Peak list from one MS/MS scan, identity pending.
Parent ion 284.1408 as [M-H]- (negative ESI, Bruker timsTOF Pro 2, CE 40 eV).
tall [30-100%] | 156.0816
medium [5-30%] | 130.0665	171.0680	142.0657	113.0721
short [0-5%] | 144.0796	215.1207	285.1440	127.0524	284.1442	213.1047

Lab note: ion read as [M-H]-, so M = 284.1408 + 1.0073 = 285.1481 Da.
Formula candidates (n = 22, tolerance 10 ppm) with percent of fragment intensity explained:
C7H21FN7O2P +0.8 ppm, 86%
C16H19N3O2 +1.2 ppm, 99%
C9H16FN9O +6.6 ppm, 83%
C14H18F3N3 +9.8 ppm, 74%
Most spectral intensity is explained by C16H19N3O2; it sits at +1.2 ppm with RDBE 9.
Fragment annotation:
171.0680 C11H9NO-, loss of C5H9N2O
156.0816 C11H10N-, loss of C5H8N2O2
142.0657 C10H8N-, loss of C6H10N2O2
130.0665 C9H8N-, loss of C7H10N2O2
113.0721 C5H9N2O-, loss of C11H9NO
Portions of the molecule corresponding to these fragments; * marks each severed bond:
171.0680 *C(=O)Cc1c[nH]c2c(C)cccc12
142.0657 *Cc1c[nH]c2c(C)cccc12
130.0665 *c1c[nH]c2c(C)cccc12
113.0721 *N1CC(=O)N(CC)C1
The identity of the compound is CCN1CN(C(=O)Cc2c[nH]c3c(C)cccc23)CC1=O, formula C16H19N3O2.
